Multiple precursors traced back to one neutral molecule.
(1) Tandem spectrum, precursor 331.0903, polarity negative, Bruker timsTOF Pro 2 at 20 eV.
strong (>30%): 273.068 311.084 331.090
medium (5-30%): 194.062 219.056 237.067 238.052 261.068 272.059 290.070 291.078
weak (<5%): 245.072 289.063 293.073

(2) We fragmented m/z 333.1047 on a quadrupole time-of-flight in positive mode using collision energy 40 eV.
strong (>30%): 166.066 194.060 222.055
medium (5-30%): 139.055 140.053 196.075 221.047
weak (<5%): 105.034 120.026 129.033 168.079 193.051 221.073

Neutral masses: 332.0976 from 331.0903 as [M-H]-; 332.0974 from 333.1047 as [M+H]+.
{"formula": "C17H14F2N2O3", "fragments": "from the [M+H]+ precursor, 222.055 C14H8NO2+; 221.047 C14H7NO2+; 196.075 C13H10NO+; 194.060 C13H8NO+; 140.053 C4H8F2NO2+", "smiles": "C(F)(F)(CO)CNC(=O)c1ccc2noc(-c3ccccc3)c2c1"}
